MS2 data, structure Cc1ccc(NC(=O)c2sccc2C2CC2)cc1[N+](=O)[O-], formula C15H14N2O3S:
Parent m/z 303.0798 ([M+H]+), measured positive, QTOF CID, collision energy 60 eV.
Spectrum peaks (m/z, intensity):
77.039 483
79.055 719
89.039 41
91.054 39
97.011 156
104.050 25
109.011 23
121.011 35
122.019 28
123.027 999
125.023 64
151.022 50
CCS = 168.2
